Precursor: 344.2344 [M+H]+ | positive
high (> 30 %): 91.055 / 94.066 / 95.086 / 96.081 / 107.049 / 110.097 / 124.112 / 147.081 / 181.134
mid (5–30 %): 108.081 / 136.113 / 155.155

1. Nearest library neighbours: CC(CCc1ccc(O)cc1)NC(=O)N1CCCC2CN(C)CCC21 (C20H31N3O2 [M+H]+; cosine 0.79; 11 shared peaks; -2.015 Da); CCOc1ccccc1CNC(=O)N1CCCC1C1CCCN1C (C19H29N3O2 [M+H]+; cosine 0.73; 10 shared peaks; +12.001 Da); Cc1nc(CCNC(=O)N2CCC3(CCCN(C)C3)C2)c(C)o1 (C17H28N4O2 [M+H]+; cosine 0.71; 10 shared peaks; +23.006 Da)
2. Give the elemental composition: C20H29N3O2
3. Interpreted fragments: 181.134 C10H17N2O+, 147.081 C10H11O+, 110.097 C7H12N+, 95.086 C7H11+, 91.055 C7H7+
4. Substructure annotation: tertiary amine, urea, benzene ring, piperidine
5. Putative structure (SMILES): CN1CCC2C(CCCN2C(=O)NCC2CCOc3ccccc32)C1
6. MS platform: Bruker timsTOF Pro 2
7. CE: 60 eV
8. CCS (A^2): 175.8
